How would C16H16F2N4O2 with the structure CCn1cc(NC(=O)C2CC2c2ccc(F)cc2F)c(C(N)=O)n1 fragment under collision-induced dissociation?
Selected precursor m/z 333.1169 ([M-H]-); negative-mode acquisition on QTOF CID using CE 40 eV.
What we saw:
113.040 5
133.046 100
135.067 9
176.051 7
179.032 6
267.068 5
295.099 4
333.121 4
